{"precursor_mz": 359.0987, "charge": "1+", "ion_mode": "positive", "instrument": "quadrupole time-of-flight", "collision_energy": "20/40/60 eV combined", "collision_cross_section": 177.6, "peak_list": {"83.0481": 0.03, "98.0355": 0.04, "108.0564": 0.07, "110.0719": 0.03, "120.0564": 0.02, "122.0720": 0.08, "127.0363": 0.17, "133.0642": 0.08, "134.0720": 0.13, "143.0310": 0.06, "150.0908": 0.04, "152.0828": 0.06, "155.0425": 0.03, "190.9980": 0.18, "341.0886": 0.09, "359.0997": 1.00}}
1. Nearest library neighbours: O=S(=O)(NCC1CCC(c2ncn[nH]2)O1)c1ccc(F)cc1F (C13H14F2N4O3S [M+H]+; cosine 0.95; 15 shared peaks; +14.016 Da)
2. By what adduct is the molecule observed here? [M+H]+
3. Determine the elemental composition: C14H16F2N4O3S
4. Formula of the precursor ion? C14H17F2N4O3S+
5. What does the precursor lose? H2O (water) to 341.0886
6. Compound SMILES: C1CC(CNS(=O)(=O)c2ccc(C)c(F)c2F)OC1c1ncn[nH]1
